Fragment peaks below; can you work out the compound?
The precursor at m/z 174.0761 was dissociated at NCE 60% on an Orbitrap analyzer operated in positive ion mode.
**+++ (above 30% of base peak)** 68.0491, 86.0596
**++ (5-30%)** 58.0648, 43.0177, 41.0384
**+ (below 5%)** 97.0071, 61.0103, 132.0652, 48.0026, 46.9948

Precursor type [M+H]+; M(neutral) = 174.0761 - 1.0073 = 173.0688 Da.
The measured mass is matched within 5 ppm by C7H11NO4 alone (+0.1 ppm, RDBE 3).
Candidate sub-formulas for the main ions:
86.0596 C4H8NO+, loss of C3H4O3
68.0491 C4H6N+, loss of C3H6O4
58.0648 C3H8N+, loss of C4H4O4
43.0177 C2H3O+, loss of C5H9NO3
41.0384 C3H5+, loss of C4H7NO4
Fragment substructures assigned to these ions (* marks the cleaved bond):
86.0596 *C1CC(O)CN1*
What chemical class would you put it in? Organic acids and derivatives > Carboxylic acids and derivatives > Amino acids, peptides, and analogues
All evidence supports C7H11NO4 with the connectivity CC(=O)N1CC(O)CC1C(=O)O.
